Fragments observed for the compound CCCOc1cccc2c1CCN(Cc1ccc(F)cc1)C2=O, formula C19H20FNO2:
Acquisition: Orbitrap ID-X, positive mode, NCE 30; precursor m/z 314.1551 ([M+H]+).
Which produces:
109.045[999] C7H6F+
162.055[40] C9H8NO2+
218.118[421] C13H16NO2+
294.149[83] C19H20NO2+
314.155[345] C19H21FNO2+
